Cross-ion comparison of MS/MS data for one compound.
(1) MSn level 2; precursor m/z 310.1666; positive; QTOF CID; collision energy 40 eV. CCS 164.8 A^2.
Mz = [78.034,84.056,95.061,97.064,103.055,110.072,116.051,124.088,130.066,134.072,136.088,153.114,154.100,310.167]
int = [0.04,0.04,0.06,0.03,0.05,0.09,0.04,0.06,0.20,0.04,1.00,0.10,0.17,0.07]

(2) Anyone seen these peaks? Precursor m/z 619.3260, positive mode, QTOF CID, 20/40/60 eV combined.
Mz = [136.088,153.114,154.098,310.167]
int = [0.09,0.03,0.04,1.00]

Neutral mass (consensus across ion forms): 309.1593 from 310.1666 as [M+H]+, 309.1594 from 619.3260 as [2M+H]+
- Anyone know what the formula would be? C17H19N5O
- Assign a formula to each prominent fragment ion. from the [2M+H]+ precursor, 310.167 C17H20N5O+, 153.114 C7H13N4+, 136.088 C7H10N3+
- Compound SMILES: C(=O)(CCc1ccc(C#N)cc1)NC1CCc2nnc(C)n2C1
